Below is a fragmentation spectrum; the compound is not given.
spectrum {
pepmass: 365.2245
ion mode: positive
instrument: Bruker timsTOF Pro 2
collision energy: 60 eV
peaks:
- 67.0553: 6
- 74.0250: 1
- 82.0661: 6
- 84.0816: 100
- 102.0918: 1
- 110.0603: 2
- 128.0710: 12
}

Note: [M+H]+ assumed; M = 365.2245 - 1.0073 = 364.2172 Da.
Formula: C20H29FN2O3, +2.8 ppm, RDBE 7 (one of 34 candidates at 10 ppm).
With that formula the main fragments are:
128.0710 C6H10NO2+, loss of C14H20FNO
84.0816 C5H10N+, loss of C15H20FNO3; tetrahydropyridinium (piperidine type)
82.0661 C5H8N+, loss of C15H22FNO3
67.0553 C5H7+, loss of C15H23FN2O3
Fragment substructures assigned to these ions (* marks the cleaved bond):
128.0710 *OC1CCN(C(*)=O)CC1
84.0816 *C1CCN(*)CC1
82.0661 *C1CCN(*)CC1
67.0553 *C1CCCC1
The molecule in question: 4-(cyclopentyloxy)-N-[2-(4-fluorophenoxy)propyl]piperidine-1-carboxamide (C20H29FN2O3), SMILES CC(CNC(=O)N1CCC(OC2CCCC2)CC1)Oc1ccc(F)cc1.
